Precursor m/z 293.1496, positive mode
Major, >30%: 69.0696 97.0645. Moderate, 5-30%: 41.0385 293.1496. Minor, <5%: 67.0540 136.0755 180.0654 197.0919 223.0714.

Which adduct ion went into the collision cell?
[M+H]+
Neutral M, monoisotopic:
292.1423
Formula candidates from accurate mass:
C15H20N2O4 (+0.1 ppm), C15H26ClFS (-1.6 ppm), C9H21N6O3P (+3.6 ppm), C8H17F5N6 (-4.0 ppm), C16H16N6 (-4.5 ppm); 11 CHNOPSFCl formulas within 5 ppm
So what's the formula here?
C15H20N2O4
Precursor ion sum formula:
C15H21N2O4+
Annotation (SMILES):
CCC1(C(=O)N2CCC(c3cc(C(=O)O)on3)CC2)CC1
Instrument:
Orbitrap ID-X, MSn scans merged into one pseudo-MS2
Collision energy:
NCE 20/30/40/60 merged
